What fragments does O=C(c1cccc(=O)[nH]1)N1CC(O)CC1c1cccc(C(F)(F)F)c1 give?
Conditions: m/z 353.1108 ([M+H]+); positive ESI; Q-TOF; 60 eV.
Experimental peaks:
177.052 = 12; 163.050 = 4 "C8H7N2O2+"; 128.062 = 6 "C10H8+"; 122.024 = 6 "C6H4NO2+"; 108.044 = 4; 94.029 = 100 "C5H4NO+"; 80.050 = 3 "C5H6N+"; 66.034 = 17 "C4H4N+"
Ion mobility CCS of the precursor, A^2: 175.4
